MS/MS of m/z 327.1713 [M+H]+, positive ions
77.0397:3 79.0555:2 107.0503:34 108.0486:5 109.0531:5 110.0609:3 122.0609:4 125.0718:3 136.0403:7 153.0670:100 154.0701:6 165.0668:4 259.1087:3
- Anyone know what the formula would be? C19H22N2O3
- Can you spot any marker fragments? 77.0397 = phenyl
- Please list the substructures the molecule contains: amide; benzene ring; pyridine
- What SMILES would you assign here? Cn1ccc(C(=O)NCc2ccccc2OC2CCCC2)cc1=O
- Compound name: N-{[2-(cyclopentyloxy)phenyl]methyl}-1-methyl-2-oxo-1,2-dihydropyridine-4-carboxamide
- Instrument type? Bruker timsTOF Pro 2
- Collision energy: 40 eV
- CCS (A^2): 186.6
